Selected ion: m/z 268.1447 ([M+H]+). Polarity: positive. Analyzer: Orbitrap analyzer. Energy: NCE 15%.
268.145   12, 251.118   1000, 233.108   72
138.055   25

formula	C16H17N3O
groups	amide, primary amine, benzene ring, pyridine
smiles	Cc1cccc(C(=O)NC2Cc3ccccc3C2N)n1
